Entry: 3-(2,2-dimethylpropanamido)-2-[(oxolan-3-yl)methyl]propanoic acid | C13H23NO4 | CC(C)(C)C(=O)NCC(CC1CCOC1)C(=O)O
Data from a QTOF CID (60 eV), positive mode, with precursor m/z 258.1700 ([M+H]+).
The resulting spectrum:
productMz = np.array([93.0699, 91.0546, 83.0498, 82.0648, 81.0698, 81.0337, 79.0551, 77.0391])
rel_int = np.array([17, 100, 25, 5, 38, 8, 31, 100])
